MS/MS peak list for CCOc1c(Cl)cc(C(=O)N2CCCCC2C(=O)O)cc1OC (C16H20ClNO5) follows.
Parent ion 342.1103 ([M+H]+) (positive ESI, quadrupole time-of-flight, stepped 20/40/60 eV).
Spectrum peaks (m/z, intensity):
Dominant (>30%) | 213.032 [C10H10ClO3+] / 185.001 [C8H6ClO3+]
Intermediate (5-30%) | 157.006 [C7H6ClO2+] / 141.982 / 129.011 [C6H6ClO+]
Minor (<5%) | 342.111 [C16H21ClNO5+] / 113.987 / 94.041 / 85.992 / 79.018 [C5H3O+]
